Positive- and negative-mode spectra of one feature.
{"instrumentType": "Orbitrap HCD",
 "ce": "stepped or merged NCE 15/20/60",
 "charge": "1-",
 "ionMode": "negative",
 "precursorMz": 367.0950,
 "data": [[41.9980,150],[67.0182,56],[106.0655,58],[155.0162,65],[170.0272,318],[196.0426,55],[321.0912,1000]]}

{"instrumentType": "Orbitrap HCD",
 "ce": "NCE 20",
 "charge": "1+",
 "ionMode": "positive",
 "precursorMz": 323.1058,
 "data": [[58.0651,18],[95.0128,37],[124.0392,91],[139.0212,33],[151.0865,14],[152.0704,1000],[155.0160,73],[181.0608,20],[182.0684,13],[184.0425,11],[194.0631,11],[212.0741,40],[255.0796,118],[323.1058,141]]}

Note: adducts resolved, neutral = 322.0968 from 367.0950 as [M+HCOO]-, 322.0985 from 323.1058 as [M+H]+.
Formula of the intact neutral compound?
C15H18N2O4S
What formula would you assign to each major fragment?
from the [M+H]+ precursor, 255.0796 C11H15N2O3S+; 212.0741 C10H14NO2S+; 155.0160 C7H7O2S+; 152.0704 C8H10NO2+; 124.0392 C6H6NO2+
What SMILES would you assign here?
Cc1ccc(S(=O)(=O)NCCCNC(=O)c2ccco2)cc1
